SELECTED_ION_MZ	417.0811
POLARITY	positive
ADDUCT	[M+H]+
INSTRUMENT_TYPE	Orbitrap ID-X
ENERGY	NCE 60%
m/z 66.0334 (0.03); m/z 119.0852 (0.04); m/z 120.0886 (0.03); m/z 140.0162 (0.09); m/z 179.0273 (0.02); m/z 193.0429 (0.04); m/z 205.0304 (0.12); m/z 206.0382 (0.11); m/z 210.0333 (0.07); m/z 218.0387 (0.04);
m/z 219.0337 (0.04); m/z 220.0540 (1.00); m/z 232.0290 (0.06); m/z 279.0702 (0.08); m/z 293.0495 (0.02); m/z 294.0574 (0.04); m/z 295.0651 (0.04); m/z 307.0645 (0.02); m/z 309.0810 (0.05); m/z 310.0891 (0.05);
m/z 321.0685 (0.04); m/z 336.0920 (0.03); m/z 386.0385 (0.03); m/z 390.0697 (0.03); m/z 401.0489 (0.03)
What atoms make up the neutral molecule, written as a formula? C17H16N6O3S2. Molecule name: XMU-MP-1. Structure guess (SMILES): CN1C(=O)c2sccc2N(C)c2nc(Nc3ccc(S(N)(=O)=O)cc3)ncc21.
